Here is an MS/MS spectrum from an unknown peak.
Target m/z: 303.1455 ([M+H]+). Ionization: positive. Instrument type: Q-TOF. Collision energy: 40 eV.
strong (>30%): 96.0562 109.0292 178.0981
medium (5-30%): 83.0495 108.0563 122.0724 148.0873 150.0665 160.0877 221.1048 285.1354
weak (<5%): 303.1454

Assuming [M+H]+, subtracting the adduct gives 303.1455 - 1.0073 = 302.1382 Da for the neutral.
formula_candidates=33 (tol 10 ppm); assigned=C15H18N4O3; error=+1.1 ppm; rdbe=9
The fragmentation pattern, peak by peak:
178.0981 C9H12N3O+, loss of C6H7NO2
150.0665 C7H8N3O+, loss of C8H11NO2
148.0873 C8H10N3+, loss of C7H9NO3
109.0292 C6H5O2+, loss of C9H14N4O
108.0563 C5H6N3+, loss of C10H13NO3
96.0562 C4H6N3+, loss of C11H13NO3
83.0495 C5H7O+, loss of C10H12N4O2
Portions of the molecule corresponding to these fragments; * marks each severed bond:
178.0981 *C1CCOCC1Nc1ccncn1
150.0665 *COCC(*)Nc1ccncn1
109.0292 *C(=O)c1occc1C
108.0563 *C(*)Nc1ccncn1
Pretty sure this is Cc1ccoc1C(=O)NC1CCOCC1Nc1ccncn1 - formula checks out as C15H18N4O3.
Heads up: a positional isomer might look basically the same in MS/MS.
